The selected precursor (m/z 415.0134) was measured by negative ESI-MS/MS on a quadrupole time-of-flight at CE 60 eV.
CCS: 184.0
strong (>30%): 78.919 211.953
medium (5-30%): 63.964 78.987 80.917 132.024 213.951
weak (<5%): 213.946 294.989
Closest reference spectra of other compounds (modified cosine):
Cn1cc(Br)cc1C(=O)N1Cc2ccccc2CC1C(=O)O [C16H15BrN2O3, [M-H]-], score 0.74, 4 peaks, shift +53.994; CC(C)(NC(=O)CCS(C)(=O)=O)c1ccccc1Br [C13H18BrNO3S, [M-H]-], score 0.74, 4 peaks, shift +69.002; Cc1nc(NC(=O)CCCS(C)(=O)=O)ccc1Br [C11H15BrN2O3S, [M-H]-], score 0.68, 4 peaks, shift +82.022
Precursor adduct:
[M-H]-
Top-ranked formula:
C16H18BrFN2O3S
What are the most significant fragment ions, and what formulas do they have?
211.953 C8H4BrFN-, 132.024 C8H3FN-, 78.987 CH3O2S-, 78.919 Br-, 63.964 O2S-
Structure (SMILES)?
CC(CS(C)(=O)=O)N(C(=O)c1cc2c(F)cc(Br)cc2[nH]1)C1CC1
